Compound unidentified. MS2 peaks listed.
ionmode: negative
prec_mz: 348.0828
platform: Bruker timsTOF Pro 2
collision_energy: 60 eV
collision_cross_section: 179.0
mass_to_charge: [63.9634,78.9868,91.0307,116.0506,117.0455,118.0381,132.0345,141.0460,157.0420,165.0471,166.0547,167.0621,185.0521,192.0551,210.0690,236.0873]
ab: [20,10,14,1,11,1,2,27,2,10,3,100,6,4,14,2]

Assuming [M-H]-, subtracting the adduct gives 348.0828 + 1.0073 = 349.0901 Da for the neutral.
Elemental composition C16H16FN3O3S (+1.2 ppm, RDBE 10), picked from 99 formulas within 10 ppm.
Explaining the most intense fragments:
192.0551 C12H6N3-, loss of C4H9FO3S
185.0521 C11H6FN2-, loss of C5H9NO3S
141.0460 C9H5N2-, loss of C7H10FNO3S
117.0455 C7H5N2-, loss of C9H10FNO3S
91.0307 C5H3N2-, loss of C11H12FNO3S
78.9868 CH3O2S-, loss of C15H12FN3O
63.9634 O2S-, loss of C16H15FN3O
Product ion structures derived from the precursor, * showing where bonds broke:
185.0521 *c1cccnc1Nc1ccccc1F
91.0307 *Nc1ncccc1*
Top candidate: N-(1,1-dioxo-1lambda6-thiolan-3-yl)-2-[(2-fluorophenyl)amino]pyridine-3-carboxamide, C16H16FN3O3S, SMILES N(c1ccccc1F)c1ncccc1C(=O)NC1CCS(=O)(=O)C1
